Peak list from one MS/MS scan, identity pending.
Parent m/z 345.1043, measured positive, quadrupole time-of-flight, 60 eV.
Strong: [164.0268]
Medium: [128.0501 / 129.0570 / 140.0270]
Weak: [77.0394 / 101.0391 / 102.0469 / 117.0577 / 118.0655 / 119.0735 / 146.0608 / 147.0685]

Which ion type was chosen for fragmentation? [M+H]+
Q: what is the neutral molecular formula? C15H21ClN2O3S
Structure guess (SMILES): CCNc1ccc(Cl)cc1C(=O)NCC1CCS(=O)(=O)CC1
